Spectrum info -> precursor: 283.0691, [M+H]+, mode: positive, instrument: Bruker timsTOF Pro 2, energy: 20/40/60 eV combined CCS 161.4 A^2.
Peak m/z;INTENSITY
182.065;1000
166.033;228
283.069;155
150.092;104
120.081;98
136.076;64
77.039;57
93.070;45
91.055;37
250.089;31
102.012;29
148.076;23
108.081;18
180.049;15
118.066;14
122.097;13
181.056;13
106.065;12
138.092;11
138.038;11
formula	C11H14N4OS2
smiles	Cc1c(CSc2nnc(N)s2)ncc(C)c1OC
